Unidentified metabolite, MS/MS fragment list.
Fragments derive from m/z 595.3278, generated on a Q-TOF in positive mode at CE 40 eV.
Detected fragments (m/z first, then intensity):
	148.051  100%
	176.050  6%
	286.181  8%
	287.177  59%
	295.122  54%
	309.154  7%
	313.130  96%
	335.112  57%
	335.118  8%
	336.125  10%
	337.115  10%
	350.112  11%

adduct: [2M+Na]+
neutral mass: 286.1681
precursor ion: C34H44N4NaO4+
formula: C17H22N2O2
groups: amide, lactam, benzene ring
name: 1-(2-ethylphenyl)-N-(2-methylcyclopropyl)-5-oxopyrrolidine-3-carboxamide
smiles: CC1CC1NC(=O)C1CC(=O)N(c2ccccc2CC)C1
